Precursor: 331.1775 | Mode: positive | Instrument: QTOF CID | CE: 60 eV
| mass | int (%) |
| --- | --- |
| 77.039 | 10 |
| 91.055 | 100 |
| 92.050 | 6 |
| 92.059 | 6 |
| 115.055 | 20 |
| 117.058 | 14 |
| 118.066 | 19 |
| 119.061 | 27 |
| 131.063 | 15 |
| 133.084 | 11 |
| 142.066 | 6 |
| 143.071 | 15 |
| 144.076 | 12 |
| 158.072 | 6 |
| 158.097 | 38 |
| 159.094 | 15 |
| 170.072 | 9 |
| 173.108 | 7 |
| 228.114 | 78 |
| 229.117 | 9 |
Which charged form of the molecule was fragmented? [M+H]+. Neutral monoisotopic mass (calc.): 330.1692. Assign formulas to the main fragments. 228.114 C13H14N3O+, 170.072 C10H8N3+, 158.072 C9H8N3+, 91.055 C7H7+, 77.039 C6H5+. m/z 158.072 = C9H8N3+. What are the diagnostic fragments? 91.055 = benzyl/tropylium; 77.039 = phenyl. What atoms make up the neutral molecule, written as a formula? C17H22N4O3. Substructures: ester; amide; methoxy; benzene ring. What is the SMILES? C(=O)(NCCC(=O)OC)c1nc(C)n(-c2ccccc2C(C)C)n1.
